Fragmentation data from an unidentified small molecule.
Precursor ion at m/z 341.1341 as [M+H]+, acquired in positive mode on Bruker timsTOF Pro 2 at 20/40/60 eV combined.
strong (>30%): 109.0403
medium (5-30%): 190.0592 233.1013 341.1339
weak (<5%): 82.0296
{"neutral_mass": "340.1259", "precursor_ion": "C14H16F3N6O+", "fragments": "233.1013 C9H12F3N4+; 190.0592 C7H7F3N3+; 109.0403 C5H5N2O+", "formula": "C14H15F3N6O", "rdbe": "9", "groups": "amide; piperazine; pyrazole; pyrimidine; trifluoromethyl", "smiles": "Cc1[nH]ncc1C(=O)N1CCN(c2nccc(C(F)(F)F)n2)CC1"}
